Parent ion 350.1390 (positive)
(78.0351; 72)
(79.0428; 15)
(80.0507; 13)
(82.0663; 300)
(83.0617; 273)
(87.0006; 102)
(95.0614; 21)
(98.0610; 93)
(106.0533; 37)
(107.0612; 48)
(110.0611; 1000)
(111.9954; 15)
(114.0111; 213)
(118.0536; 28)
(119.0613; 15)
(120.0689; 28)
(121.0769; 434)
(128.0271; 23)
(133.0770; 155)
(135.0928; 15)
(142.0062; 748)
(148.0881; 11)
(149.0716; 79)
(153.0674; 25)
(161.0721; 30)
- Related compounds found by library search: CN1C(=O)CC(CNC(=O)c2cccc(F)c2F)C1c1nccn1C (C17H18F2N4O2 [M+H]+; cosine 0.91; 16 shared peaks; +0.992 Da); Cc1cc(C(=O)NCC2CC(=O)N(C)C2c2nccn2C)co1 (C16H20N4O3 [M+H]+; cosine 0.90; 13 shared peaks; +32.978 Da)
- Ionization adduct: [M+H]+
- Candidate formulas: C16H20ClN5O2 (+3.4 ppm), C15H20N5O3P (+3.9 ppm), C11H20FN7O3S (-4.3 ppm); 72 CHNOPSFCl formulas within 10 ppm
- What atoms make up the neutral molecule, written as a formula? C16H20ClN5O2
- State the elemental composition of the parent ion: C16H21ClN5O2+
- Fragment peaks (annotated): 142.0062 C6H5ClNO+, 121.0769 C7H9N2+, 110.0611 C6H8NO+
- Rings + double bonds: 9
- Deduced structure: CN1C(=O)CC(CNC(=O)c2cc(Cl)cn2C)C1c1nccn1C
- Which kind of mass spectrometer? Bruker timsTOF Pro 2
- Energy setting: 60 eV
- Collision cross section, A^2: 185.5
